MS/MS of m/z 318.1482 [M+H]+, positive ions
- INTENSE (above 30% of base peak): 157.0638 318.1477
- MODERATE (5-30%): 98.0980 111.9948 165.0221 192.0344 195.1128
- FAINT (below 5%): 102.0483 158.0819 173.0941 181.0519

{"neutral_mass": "317.1407", "candidate_formulas": "C16H20ClN5 (+0.6 ppm), C21H19NO2 (-2.1 ppm), C10H24FN3O5S (-3.6 ppm), C18H20FNO3 (-5.7 ppm); 44 CHNOPSFCl formulas within 10 ppm", "formula": "C16H20ClN5", "groups": "tertiary amine, benzene ring, pyrrolidine, aryl chloride", "smiles": "CN1CC2CN(Cc3ccc(Cl)cc3-n3cncn3)CC2C1", "instrument": "Bruker timsTOF Pro 2", "collision_energy": "20/40/60 eV combined", "ccs": "195.9"}
